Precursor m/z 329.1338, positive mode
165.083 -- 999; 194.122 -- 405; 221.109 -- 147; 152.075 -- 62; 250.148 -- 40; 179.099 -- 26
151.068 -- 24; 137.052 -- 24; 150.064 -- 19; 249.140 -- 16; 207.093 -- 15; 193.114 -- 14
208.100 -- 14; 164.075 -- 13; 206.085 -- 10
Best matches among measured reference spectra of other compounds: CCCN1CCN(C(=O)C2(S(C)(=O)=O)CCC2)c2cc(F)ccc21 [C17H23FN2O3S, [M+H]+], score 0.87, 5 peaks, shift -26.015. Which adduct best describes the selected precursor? [M+H]+. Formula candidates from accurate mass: C14H20N2O7 (-1.6 ppm), C15H21FN2O3S (+2.5 ppm), C10H19F3N6OS (-8.5 ppm); 61 CHNOPSFCl formulas within 10 ppm. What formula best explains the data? C15H21FN2O3S. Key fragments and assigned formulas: 221.109 C12H14FN2O+; 165.083 C9H10FN2+; 152.075 C5H14NO2S+. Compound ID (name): 1-(7-fluoro-4-propyl-1,2,3,4-tetrahydroquinoxalin-1-yl)-2-methanesulfonylpropan-1-one. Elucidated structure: CCCN1CCN(C(=O)C(C)S(C)(=O)=O)c2cc(F)ccc21. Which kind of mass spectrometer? Bruker timsTOF Pro 2. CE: 40 eV. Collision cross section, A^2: 169.0.
